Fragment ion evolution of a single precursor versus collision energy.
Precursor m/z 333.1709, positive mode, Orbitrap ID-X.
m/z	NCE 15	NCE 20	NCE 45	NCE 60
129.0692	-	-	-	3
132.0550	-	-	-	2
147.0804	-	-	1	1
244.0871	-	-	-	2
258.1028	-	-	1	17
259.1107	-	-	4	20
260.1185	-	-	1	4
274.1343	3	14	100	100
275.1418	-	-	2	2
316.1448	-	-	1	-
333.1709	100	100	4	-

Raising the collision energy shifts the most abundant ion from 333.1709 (C20H21N4O+) to 274.1343 (C18H16N3+).
- Precursor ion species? [M+H]+
- What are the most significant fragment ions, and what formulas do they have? 274.1343 C18H16N3+, 258.1028 C17H12N3+
- Assigned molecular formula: C20H20N4O
- Elucidated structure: c1cc(C)ccc1-c1nc2n(C)c3ccccc3n2c1CCC(N)=O
- Proper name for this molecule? 3-[9-methyl-2-(4-methylphenyl)-9H-imidazo[1,2-a]benzimidazol-3-yl]propanamide
